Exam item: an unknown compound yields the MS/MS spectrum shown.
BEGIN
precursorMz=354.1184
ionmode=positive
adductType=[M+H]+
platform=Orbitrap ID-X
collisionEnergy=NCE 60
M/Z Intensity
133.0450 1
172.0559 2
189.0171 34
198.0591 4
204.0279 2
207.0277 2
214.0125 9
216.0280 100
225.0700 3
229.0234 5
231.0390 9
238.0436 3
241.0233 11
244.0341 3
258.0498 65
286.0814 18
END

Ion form [M+H]+; neutral M computed as 354.1184 - 1.0073 = 353.1111.
formula_candidates=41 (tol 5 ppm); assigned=C18H16FN5S; error=+0.2 ppm; rdbe=13
Here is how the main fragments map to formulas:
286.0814 C15H13FN3S+, loss of C3H4N2
258.0498 C13H9FN3S+, loss of C5H8N2
244.0341 C12H7FN3S+, loss of C6H10N2
241.0233 C13H6FN2S+, loss of C5H11N3
231.0390 C12H8FN2S+, loss of C6H9N3
229.0234 C12H6FN2S+, loss of C6H11N3
214.0125 C12H5FNS+, loss of C6H12N4
Explained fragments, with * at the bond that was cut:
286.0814 *CCCNc1ncnc2scc(-c3ccc(F)cc3)c12
258.0498 *CNc1ncnc2scc(-c3ccc(F)cc3)c12
244.0341 *Nc1ncnc2scc(-c3ccc(F)cc3)c12
231.0390 *c1ncnc2scc(-c3ccc(F)cc3)c12
Taken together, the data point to Fc1ccc(-c2csc3ncnc(NCCCn4ccnc4)c23)cc1 (C18H16FN5S).
